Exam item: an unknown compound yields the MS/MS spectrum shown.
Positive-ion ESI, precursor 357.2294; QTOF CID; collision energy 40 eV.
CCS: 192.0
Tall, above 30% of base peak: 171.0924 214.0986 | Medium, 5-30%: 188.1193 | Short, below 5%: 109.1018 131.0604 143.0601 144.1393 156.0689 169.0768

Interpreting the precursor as [M+H]+ gives M = 357.2294 - 1.0073, i.e. 356.2221 Da.
The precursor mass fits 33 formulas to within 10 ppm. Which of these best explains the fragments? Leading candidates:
C11H30FN8O2P +2.2 ppm, 53%
C20H28N4O2 +2.5 ppm, 98%
C10H26F2N10O2 +3.6 ppm, 49%
C15H29ClN8 +4.9 ppm, 47%
C25H28N2 -8.8 ppm, 48%
With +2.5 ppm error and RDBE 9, C20H28N4O2 fits the fragments better than the alternatives.
Given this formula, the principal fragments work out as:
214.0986 C12H12N3O+, loss of C8H17NO
188.1193 C11H14N3+, loss of C9H15NO2
171.0924 C11H11N2+, loss of C9H18N2O2
169.0768 C11H9N2+, loss of C9H20N2O2
156.0689 C10H8N2+, loss of C10H21N2O2
Possible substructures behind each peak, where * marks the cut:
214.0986 *C(=O)NCc1nc2ccccc2n1C1CC1
188.1193 *NCc1nc2ccccc2n1C1CC1
171.0924 *Cc1nc2ccccc2n1C1CC1
169.0768 *Cc1nc2ccccc2n1C1CC1
Match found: C20H28N4O2 / c1(CNC(=O)NCC2(C)CCCCC2O)nc2ccccc2n1C1CC1
